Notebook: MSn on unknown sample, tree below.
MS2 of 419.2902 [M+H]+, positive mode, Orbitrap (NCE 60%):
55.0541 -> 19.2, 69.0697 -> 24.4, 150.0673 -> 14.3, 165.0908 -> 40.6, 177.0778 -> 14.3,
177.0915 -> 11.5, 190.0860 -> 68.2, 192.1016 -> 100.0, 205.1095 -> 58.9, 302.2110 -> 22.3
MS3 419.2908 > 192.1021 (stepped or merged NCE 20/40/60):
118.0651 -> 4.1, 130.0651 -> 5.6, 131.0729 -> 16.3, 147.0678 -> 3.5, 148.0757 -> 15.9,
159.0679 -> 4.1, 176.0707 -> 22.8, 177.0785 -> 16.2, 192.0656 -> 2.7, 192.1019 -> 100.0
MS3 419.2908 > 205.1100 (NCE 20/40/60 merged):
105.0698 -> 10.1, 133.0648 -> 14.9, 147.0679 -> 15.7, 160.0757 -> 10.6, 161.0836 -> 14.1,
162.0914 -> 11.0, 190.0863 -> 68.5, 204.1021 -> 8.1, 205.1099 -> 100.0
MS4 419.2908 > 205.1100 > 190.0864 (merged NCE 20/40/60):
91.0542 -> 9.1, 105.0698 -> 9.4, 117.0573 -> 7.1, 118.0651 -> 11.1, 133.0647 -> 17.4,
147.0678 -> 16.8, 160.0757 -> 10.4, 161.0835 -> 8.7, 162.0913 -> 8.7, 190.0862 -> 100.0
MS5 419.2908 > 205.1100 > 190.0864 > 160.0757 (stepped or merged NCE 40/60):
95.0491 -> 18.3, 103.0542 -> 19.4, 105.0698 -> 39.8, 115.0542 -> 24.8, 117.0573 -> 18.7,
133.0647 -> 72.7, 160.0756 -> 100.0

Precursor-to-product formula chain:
C24H39N2O4+ -(C13H25NO2)-> C11H14NO2+
C24H39N2O4+ -(C12H24NO2)-> C12H15NO2+ -(CH3)-> C11H12NO2+ -(CH2O)-> C10H10NO+
What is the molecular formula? C24H38N2O4
Chemical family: Carboxylic acids and derivatives
Enter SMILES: CC(C)CC1CN2CCc3cc(OC)c(OC)cc3C2CC1OC(=O)C(N)C(C)C
Molecule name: Valbenazine
